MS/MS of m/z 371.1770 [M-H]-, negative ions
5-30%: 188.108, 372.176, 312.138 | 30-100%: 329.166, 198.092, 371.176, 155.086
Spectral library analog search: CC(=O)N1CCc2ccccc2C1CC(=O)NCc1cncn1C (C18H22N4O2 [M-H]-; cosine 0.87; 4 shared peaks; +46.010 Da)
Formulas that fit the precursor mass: C24H24N2O2 (+1.3 ppm), C14H25FN8OS (-3.6 ppm), C10H29N8O3PS (+5.9 ppm); 70 CHNOPSFCl formulas within 10 ppm
Deduce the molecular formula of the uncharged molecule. C24H24N2O2
Give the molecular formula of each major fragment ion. 329.166 C22H21N2O-; 312.138 C22H18NO-; 198.092 C13H12NO-; 188.108 C12H14NO-
Inferred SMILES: c1c(CNC(=O)CC2c3ccccc3CCN2C(C)=O)ccc2ccccc12
MS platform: Bruker timsTOF Pro 2
Collision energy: stepped 20/40/60 eV
CCS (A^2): 197.7
